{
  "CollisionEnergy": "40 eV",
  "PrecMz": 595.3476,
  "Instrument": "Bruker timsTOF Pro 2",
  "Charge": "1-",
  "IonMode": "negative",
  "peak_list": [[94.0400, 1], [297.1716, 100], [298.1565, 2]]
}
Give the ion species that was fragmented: [2M-H]-
What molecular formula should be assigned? C17H22N4O
Fragmentation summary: 297.1716 C17H21N4O-
Substructures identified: amide, benzene ring
Top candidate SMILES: Cc1cccc(C2(C(=O)NC(C)c3nc[nH]n3)CCCC2)c1
